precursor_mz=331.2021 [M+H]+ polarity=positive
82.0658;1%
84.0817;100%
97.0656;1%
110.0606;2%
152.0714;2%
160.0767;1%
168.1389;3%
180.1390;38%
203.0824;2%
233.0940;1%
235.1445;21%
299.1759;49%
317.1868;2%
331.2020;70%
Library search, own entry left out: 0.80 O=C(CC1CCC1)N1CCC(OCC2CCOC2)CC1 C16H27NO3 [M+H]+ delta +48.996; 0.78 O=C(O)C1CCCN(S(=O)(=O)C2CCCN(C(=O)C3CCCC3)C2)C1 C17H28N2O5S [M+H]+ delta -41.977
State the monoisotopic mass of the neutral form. 330.1943
What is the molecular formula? C19H26N2O3
MS2 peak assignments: 299.1759 C18H23N2O2+, 180.1390 C11H18NO+, 84.0817 C5H10N+
In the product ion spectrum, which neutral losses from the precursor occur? CH4O (methanol) to 299.1759
Best-matching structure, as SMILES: C1CC(Nc2cccc(C(=O)OC)c2)CCN1C(=O)CC1CCC1
Instrument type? Bruker timsTOF Pro 2
Which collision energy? stepped 20/40/60 eV
CCS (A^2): 180.9
